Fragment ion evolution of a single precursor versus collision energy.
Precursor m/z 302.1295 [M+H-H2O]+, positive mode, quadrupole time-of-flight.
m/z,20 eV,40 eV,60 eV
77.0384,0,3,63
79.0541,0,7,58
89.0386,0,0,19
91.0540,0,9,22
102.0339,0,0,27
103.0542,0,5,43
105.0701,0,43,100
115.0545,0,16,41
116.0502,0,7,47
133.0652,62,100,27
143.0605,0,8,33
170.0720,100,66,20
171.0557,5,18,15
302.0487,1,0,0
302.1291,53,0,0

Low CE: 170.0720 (C10H8N3+) most intense. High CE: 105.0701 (C8H9+) most intense.
Interpreted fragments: 171.0557 C10H7N2O+, 170.0720 C10H8N3+, 143.0605 C9H7N2+, 133.0652 C9H9O+, 116.0502 C8H6N+, 115.0545 C9H7+, 105.0701 C8H9+, 103.0542 C8H7+. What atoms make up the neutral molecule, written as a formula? C19H17N3O2. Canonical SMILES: O=C(NC1c2ccccc2CC1O)c1ccccc1-n1cccn1.
